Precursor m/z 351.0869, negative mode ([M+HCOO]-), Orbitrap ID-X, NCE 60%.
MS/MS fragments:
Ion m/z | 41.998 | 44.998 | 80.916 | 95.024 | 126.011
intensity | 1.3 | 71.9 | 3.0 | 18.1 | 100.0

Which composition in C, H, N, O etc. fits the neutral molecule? C14H15ClN4O2
Give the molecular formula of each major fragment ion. 95.024 C4H3N2O-
Molecular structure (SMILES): O=C(NCCCn1ncccc1=O)Nc1ccc(Cl)cc1
